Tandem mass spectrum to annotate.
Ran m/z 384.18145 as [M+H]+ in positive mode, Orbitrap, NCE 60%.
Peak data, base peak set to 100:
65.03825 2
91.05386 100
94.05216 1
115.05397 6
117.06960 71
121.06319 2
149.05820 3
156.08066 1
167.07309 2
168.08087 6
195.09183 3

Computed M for [M+H]+: 384.18145 - 1.0073 = 383.1742
formula_candidates=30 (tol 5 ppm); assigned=C23H21N5O; error=-1.1 ppm; rdbe=16
Annotated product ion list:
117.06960 C9H9+, loss of C14H13N5O
115.05397 C9H7+, loss of C14H15N5O
91.05386 C7H7+, loss of C16H15N5O; benzyl/tropylium
Final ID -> O=C(NC1CCc2ccccc21)c1nnn(Cc2ccccc2)c1-n1cccc1 | C23H21N5O
